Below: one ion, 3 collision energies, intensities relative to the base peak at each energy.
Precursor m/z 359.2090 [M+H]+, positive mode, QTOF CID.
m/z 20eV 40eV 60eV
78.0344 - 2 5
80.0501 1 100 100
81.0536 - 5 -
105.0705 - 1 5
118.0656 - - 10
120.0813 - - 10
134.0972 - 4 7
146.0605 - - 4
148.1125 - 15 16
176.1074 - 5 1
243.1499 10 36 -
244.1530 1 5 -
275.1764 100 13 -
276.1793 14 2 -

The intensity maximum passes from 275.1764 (C16H23N2O2+) at low energy to 80.0501 (C5H6N+) at high energy.
{"fragments": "275.1764 C16H23N2O2+, 243.1499 C15H19N2O+, 148.1125 C10H14N+, 120.0813 C8H10N+, 80.0501 C5H6N+", "formula": "C19H26N4O3", "smiles": "C(C(=O)N(CC)c1ccccc1C)N1CC(OC)CC1c1nc(C)no1", "name": "N-ethyl-2-[(2R,4S)-4-methoxy-2-(3-methyl-1,2,4-oxadiazol-5-yl)pyrrolidin-1-yl]-N-(2-methylphenyl)acetamide"}
